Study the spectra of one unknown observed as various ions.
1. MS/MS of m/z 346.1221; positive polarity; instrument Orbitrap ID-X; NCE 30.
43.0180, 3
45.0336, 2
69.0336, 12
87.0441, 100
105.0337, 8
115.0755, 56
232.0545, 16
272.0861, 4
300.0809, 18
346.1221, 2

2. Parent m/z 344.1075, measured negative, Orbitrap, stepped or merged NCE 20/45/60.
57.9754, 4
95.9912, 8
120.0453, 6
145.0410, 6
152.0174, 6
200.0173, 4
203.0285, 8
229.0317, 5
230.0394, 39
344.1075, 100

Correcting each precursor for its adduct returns 345.1148 from 346.1221 as [M+H]+, 345.1148 from 344.1075 as [M-H]-.
1. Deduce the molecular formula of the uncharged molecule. C17H19N3O3S
2. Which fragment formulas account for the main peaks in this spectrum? from the [M+H]+ precursor, 300.0809 C15H14N3O2S+, 232.0545 C11H10N3OS+, 115.0755 C6H11O2+, 87.0441 C4H7O2+, 69.0336 C4H5O+
3. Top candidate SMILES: CCOC(=O)CCCSc1ccc(NC(=O)c2ccccc2)nn1
